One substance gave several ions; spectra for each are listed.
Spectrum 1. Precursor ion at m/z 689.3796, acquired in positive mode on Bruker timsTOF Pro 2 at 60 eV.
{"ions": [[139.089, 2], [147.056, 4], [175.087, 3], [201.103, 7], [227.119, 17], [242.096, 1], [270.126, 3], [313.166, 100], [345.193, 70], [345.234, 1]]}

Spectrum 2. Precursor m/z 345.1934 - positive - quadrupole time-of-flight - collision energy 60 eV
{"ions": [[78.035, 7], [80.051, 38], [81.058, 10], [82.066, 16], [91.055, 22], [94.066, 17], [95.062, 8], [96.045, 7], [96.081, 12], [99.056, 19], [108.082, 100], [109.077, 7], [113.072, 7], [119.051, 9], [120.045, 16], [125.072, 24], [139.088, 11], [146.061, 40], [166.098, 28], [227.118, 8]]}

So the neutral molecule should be 344.1862 from 689.3796 as [2M+H]+; 344.1861 from 345.1934 as [M+H]+.
FORMULA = C18H24N4O3
FRAGMENTS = from the [2M+H]+ precursor, 345.193 C18H25N4O3+; 313.166 C17H21N4O2+; 227.119 C14H15N2O+; 201.103 C12H13N2O+; 147.056 C8H7N2O+
SMILES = O(CCN1CCC2C(C1)NC(=O)N2CCOC)c1ccccc1C#N
